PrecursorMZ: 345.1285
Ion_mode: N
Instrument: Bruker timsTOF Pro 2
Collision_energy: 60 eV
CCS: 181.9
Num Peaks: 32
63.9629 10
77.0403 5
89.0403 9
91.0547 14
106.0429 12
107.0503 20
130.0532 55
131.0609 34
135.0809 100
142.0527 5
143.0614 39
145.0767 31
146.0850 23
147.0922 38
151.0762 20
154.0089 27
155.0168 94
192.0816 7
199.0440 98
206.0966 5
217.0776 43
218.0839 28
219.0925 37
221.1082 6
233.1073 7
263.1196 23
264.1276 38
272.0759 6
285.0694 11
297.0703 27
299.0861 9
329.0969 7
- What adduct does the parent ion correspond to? [M-H]-
- Determine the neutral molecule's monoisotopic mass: 346.1351
- Assigned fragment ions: 199.0440 C9H11O3S-, 155.0168 C7H7O2S-, 147.0922 C9H11N2-, 135.0809 C9H11O-, 131.0609 C8H7N2-
- Deduce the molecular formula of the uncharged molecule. C18H22N2O3S
- Enter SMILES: CCOCc1cccc(S(=O)(=O)Nc2cccc3c2CN(C)C3)c1
